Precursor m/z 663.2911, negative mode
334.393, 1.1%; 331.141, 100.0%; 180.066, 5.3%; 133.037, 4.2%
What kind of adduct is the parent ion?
[2M-H]-
State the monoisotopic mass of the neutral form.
332.1485
Composition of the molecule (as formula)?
C16H20N4O4
Precursor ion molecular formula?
C32H39N8O8-
Major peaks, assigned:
331.141 C16H19N4O4-
Give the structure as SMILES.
Cc1noc(C2CC(O)CN2C(=O)c2cc(O)nc(C(C)C)c2)n1
Which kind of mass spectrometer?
Bruker timsTOF Pro 2
Which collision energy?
stepped 20/40/60 eV
CCS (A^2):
262.9
